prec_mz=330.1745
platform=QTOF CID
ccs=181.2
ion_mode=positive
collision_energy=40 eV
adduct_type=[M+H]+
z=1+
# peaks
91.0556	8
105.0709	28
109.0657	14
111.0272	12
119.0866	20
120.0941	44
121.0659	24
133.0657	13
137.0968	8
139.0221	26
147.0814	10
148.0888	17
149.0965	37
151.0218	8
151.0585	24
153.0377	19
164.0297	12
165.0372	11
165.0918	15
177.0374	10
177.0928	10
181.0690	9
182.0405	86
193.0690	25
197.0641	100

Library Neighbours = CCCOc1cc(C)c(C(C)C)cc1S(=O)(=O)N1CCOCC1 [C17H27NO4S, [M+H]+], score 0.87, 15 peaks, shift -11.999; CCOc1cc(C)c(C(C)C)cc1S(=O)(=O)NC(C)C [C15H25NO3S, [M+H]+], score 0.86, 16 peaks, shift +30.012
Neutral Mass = 329.1661
Candidate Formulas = C14H21F2N5O2 (+2.7 ppm), C16H27NO4S (+3.5 ppm), C9H22ClF2N9 (+5.3 ppm), C11H28ClN5O2S (+6.1 ppm); 32 CHNOPSFCl formulas within 10 ppm
Formula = C16H27NO4S
Fragments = 197.0641 C10H13O2S+, 182.0405 C9H10O2S+, 120.0941 C9H12+
Name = N-(3-hydroxypropyl)-4-methyl-5-(propan-2-yl)-2-propoxybenzene-1-sulfonamide
Smiles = CCCOc1cc(C)c(C(C)C)cc1S(=O)(=O)NCCCO
